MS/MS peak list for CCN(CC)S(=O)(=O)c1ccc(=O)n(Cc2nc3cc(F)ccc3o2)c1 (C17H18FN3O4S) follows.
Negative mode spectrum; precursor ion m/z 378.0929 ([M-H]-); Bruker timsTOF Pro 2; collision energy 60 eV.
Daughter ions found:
Tall (over 30%): 64.9708 95.0142 119.0250 136.0200 213.0476. Medium (5 to 30%): 63.9627 80.0265 88.0195 93.0222 108.0251 109.0171 116.0139 143.9878 156.9847 241.0422 242.0515.
Ion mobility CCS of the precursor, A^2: 182.6
